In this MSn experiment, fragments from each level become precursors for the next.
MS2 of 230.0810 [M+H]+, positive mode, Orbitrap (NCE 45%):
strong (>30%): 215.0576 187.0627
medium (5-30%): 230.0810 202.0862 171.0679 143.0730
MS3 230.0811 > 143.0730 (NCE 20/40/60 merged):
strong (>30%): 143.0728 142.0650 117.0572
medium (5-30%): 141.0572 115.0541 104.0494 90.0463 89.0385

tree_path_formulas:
C13H12NO3+ -(C3H3O3)-> C10H9N+
- what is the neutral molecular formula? C13H11NO3
- Deduced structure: COc1ccc(-c2cncc(C(=O)O)c2)cc1
